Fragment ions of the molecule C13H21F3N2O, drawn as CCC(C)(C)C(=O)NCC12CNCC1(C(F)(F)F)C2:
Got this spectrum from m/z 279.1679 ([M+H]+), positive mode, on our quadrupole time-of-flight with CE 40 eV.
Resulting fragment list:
71.0860 (16) C5H11+
94.0656 (10) C6H8N+
97.0451 (7)
124.0375 (5) C4H5F3N+
124.0561 (6) C7H7FN+
144.0629 (18)
162.0537 (6) C7H7F3N+
164.0690 (100) C7H9F3N+
